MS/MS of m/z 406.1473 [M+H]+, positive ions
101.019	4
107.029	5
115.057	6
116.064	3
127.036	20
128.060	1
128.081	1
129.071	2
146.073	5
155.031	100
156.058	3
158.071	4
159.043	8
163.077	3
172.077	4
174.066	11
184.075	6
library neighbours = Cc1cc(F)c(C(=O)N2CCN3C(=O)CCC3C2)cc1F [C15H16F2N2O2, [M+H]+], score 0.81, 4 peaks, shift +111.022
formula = C21H21F2NO5
groups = carboxylic acid; amide; methoxy; benzene ring; aryl fluoride
smiles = COc1cc2c(cc1OC)C(CC(=O)O)N(C(=O)c1cc(F)c(C)cc1F)CC2
name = 2-[2-(2,5-difluoro-4-methylbenzoyl)-6,7-dimethoxy-1,2,3,4-tetrahydroisoquinolin-1-yl]acetic acid
instrument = Bruker timsTOF Pro 2
collision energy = 60 eV
ccs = 195.8
